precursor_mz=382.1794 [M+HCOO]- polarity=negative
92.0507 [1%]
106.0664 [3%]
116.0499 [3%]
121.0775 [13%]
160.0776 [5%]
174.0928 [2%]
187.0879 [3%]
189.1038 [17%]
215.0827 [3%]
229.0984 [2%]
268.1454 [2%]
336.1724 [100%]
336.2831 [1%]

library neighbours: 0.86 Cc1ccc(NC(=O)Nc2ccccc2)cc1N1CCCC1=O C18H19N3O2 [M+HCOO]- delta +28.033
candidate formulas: C15H26F3N3S (+3.7 ppm), C20H23N3O2 (+6.4 ppm), C14H25F6NO (-8.4 ppm); 31 CHNOPSFCl formulas within 10 ppm
formula: C20H23N3O2
groups: amide; aniline nitrogen; benzene ring
smiles: C(=O)(Nc1cccc(CNC(=O)CNc2ccccc2C)c1)C1CC1
name: N-[3-({2-[(2-methylphenyl)amino]acetamido}methyl)phenyl]cyclopropanecarboxamide
instrument: Bruker timsTOF Pro 2
collision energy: 20/40/60 eV combined
ccs: 196.8
